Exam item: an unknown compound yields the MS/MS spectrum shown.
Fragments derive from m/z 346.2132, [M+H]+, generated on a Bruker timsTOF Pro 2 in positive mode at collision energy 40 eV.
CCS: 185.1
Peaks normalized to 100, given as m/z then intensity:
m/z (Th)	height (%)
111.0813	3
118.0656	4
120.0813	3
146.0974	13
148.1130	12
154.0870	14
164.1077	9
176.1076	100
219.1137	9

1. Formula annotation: C19H27N3O3
2. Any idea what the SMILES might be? O=C(NCc1ccccc1N1CCOCC1)N1CCC2(CCOC2)C1
